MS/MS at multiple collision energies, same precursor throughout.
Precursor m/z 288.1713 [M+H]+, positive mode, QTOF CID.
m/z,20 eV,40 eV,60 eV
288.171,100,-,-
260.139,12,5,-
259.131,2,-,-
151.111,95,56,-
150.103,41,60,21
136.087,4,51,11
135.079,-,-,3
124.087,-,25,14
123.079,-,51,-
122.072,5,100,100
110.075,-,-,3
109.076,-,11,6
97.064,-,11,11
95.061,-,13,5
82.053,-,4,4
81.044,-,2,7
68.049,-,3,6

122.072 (C6H8N3+) becomes the base peak at high energy, while 288.171 (C16H22N3O2+) holds that role at low energy.
Fragments: 260.139 C14H18N3O2+; 150.103 C8H12N3+; 136.087 C7H10N3+; 124.087 C6H10N3+; 123.079 C8H11O+; 122.072 C6H8N3+; 97.064 C6H9O+
Formula: C16H21N3O2
Smiles: CCOc1ccccc1OCc1nnc(C2CCC2)n1C
Name: 3-cyclobutyl-5-[(2-ethoxyphenoxy)methyl]-4-methyl-4H-1,2,4-triazole
